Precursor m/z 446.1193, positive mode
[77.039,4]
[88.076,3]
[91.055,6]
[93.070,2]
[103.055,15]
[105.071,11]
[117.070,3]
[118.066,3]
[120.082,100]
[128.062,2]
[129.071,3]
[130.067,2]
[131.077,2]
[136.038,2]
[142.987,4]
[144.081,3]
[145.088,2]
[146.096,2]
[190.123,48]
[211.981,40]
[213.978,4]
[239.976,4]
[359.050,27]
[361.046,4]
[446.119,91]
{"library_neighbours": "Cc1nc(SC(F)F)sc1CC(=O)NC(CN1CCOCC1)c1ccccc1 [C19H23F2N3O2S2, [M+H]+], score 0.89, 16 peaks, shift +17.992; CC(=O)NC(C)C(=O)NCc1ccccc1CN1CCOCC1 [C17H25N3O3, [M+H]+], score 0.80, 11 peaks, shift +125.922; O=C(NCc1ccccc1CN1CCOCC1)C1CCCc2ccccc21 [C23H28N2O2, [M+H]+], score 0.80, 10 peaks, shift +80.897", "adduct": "[M+H]+", "neutral_mass": "445.1106", "candidate_formulas": "C19H22F3N3O2S2 (+3.3 ppm), C18H24NO10P (-4.0 ppm), C24H19N3O4S (+5.4 ppm), C13H27ClF2NO9P (+9.0 ppm); 273 CHNOPSFCl formulas within 10 ppm", "formula": "C19H22F3N3O2S2", "fragments": "359.050 C15H14F3N2OS2+; 239.976 C7H5F3NOS2+; 211.981 C6H5F3NS2+; 144.081 C10H10N+; 88.076 C4H10NO+; 77.039 C6H5+", "smiles": "Cc1nc(SC(F)(F)F)sc1CC(=O)NC(CN1CCOCC1)c1ccccc1", "name": "2-{4-methyl-2-[(trifluoromethyl)sulfanyl]-1,3-thiazol-5-yl}-N-[2-(morpholin-4-yl)-1-phenylethyl]acetamide", "instrument": "Bruker timsTOF Pro 2", "collision_energy": "20/40/60 eV combined", "ccs": "197.9"}
